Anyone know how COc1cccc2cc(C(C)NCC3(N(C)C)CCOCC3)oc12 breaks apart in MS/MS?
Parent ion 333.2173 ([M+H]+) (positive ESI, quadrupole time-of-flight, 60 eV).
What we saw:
160.0525[100.0], 91.0546[91.6], 132.0575[90.1], 115.0547[77.9], 175.0758[71.6], 131.0497[40.4], 144.0577[33.1], 104.0622[30.2]
Collision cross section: 178.8
